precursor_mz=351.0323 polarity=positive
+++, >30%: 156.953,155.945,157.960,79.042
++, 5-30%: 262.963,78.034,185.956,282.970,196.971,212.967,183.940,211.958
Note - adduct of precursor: [M+H]+
Empirical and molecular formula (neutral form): C13H14BrF3N2O
Structure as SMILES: CC(C1CC1)N(CC(F)(F)F)C(=O)c1cncc(Br)c1
Instrument: Bruker timsTOF Pro 2
Which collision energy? 60 eV
Collision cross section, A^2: 169.9
